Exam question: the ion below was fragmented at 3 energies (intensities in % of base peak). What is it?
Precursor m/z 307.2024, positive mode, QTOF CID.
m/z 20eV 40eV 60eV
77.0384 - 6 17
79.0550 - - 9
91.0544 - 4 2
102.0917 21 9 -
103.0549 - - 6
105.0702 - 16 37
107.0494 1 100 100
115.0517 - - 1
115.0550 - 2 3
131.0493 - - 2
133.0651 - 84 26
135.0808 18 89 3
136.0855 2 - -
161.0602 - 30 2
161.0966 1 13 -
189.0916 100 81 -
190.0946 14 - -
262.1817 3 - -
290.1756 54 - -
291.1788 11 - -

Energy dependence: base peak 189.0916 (C12H13O2+) at low CE -> 107.0494 (C7H7O+) at high CE.
1. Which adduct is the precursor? [M+H]+
2. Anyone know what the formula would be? C17H26N2O3
3. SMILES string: CCOc1ccc(CC(CNC(=O)C(C)(C)C)C(N)=O)cc1
